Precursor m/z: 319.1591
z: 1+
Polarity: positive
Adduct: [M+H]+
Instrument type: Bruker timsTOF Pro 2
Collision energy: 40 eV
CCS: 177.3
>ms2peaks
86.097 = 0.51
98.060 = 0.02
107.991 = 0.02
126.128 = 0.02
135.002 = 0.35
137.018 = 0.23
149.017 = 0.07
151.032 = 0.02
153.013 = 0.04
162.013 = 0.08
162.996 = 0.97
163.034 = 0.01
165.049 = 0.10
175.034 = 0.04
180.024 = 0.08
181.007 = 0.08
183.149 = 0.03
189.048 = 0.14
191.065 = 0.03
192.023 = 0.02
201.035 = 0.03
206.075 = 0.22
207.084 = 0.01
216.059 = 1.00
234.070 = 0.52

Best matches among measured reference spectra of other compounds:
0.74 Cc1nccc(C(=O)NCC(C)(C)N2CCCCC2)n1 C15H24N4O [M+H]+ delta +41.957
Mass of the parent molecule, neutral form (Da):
318.1514
What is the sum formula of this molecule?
C16H22N4OS
Functional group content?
amide, tertiary amine, pyridine, piperidine, thiazole
Annotation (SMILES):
n1c(C(=O)NCC(C)(C)N2CCCCC2)sc2ncccc12
